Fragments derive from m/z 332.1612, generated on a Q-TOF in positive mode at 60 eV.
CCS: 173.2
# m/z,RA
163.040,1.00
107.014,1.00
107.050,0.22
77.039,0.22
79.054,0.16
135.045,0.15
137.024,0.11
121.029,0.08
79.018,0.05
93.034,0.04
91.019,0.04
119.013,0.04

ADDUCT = [M+H]+
NEUTRAL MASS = 331.1532
PRECURSOR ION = C17H22N3O4+
FRAGMENTS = 163.040 C9H7O3+; 137.024 C7H5O3+; 135.045 C8H7O2+; 121.029 C7H5O2+; 107.050 C7H7O+; 107.014 C6H3O2+; 79.054 C6H7+; 77.039 C6H5+
DIAGNOSTIC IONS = 77.039 = phenyl
FORMULA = C17H21N3O4
RDBE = 9
GROUPS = amide; urea; benzene ring; piperidine
SMILES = N1CCN(C2CCCN(C(=O)c3cccc4c3OCCO4)C2)C1=O
